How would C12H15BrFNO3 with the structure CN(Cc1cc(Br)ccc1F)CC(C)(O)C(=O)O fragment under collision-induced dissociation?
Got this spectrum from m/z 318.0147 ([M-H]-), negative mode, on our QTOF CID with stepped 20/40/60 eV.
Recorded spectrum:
78.9194 95
114.0567 38
186.9551 6
254.0149 3
318.0141 100
